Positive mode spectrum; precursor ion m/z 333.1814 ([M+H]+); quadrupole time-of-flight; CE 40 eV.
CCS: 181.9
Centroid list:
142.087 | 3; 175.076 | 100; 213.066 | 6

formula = C18H24N2O4
fragments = 213.066 C12H9N2O2+; 175.076 C11H11O2+
smiles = NC(=O)C1(CNC(=O)c2cc3c(cc2O)CCCC3)CCOCC1
name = 4-{[(3-hydroxy-5,6,7,8-tetrahydronaphthalen-2-yl)formamido]methyl}oxane-4-carboxamide
